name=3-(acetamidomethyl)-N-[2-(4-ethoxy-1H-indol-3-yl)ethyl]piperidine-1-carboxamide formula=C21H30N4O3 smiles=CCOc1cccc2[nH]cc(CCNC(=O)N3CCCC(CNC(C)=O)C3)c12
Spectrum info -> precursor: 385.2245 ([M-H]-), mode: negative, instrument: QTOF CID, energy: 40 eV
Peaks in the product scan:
mass;Abundance;ion
144.045;15.2;C9H6NO-
145.054;84.0;
153.104;5.4;C8H13N2O-
155.119;100.0;C8H15N2O-
157.054;79.1;
356.187;8.5;C19H24N4O3-
CCS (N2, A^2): 187.8
